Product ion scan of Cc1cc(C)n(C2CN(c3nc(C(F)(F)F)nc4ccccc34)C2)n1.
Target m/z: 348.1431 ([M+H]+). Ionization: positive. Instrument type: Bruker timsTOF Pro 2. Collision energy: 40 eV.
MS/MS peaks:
{135.0923, 17} (C8H11N2+)
{140.0502, 6}
{167.0612, 22} (C11H7N2+)
{182.0720, 6} (C11H8N3+)
{204.0374, 6} (C10H4F2N3+)
{205.0547, 4}
{212.0626, 11} (C12H7FN3+)
{224.0437, 6} (C10H5F3N3+)
{225.0641, 10} (C11H8F3N2+)
{226.0601, 7} (C10H7F3N3+)
{232.0688, 49} (C12H8F2N3+)
{252.0750, 100} (C12H9F3N3+)
CCS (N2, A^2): 179.1
